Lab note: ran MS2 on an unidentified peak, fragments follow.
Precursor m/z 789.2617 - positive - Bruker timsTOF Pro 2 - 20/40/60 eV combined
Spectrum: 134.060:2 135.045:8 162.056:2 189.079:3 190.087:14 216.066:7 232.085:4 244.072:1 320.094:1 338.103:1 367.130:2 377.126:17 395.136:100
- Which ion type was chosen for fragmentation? [2M+H]+
- Which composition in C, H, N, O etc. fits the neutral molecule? C20H18N4O5
- Resolved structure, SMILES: Cc1c(C(=O)NCc2cccc(C(=O)O)c2)nnn1-c1ccc2c(c1)OCCO2
